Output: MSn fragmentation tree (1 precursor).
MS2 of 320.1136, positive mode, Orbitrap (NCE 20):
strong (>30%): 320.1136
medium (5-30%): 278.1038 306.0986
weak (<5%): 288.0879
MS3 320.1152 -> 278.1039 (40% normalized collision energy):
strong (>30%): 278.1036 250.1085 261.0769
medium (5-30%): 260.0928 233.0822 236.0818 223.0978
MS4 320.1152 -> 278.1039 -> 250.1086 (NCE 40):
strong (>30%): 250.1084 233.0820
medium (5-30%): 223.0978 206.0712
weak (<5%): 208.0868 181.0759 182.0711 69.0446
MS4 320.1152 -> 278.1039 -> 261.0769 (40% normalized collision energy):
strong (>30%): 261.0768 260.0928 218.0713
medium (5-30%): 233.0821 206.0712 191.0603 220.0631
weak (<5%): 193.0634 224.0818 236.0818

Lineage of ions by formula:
C17H14N5O2+ -(C2H2O)-> C15H12N5O+ -(CO)-> C14H12N5+
C17H14N5O2+ -(C2H2O)-> C15H12N5O+ -(H3N)-> C15H9N4O+
- PRECURSOR_TYPE: [M+H]+
- What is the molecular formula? C17H13N5O2
- Structure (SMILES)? COC(=O)c1cc2c([nH]c3ccccc32)c(-c2ccnc(N)n2)n1
